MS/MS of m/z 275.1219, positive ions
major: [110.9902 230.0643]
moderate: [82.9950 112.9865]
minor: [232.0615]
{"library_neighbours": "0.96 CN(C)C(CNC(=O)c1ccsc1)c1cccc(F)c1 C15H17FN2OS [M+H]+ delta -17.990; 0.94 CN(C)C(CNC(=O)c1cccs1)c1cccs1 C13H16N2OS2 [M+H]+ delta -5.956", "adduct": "[M+H]+", "formula": "C15H18N2OS", "precursor_ion": "C15H19N2OS+", "fragments": "230.0643 C13H12NOS+; 110.9902 C5H3OS+; 82.9950 C4H3S+", "smiles": "CN(C)C(CNC(=O)c1ccsc1)c1ccccc1", "instrument": "Bruker timsTOF Pro 2", "collision_energy": "20/40/60 eV combined", "ccs": "163.7"}
